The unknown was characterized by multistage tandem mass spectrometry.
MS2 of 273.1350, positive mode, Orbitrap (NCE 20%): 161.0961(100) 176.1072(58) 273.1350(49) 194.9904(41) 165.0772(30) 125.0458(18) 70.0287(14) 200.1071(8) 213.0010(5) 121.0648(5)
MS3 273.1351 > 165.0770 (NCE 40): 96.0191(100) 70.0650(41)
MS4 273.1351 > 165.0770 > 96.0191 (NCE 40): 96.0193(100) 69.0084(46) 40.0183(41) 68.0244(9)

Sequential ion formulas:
C14H17N4O2+ -(C7H8O)-> C7H9N4O+ -(C4H7N)-> C3H2N3O+
- What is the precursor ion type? [M+H]+
- Top-ranked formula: C14H16N4O2
- Please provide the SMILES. COc1ccc(C2CCN(C(=O)c3cn[nH]n3)C2)cc1
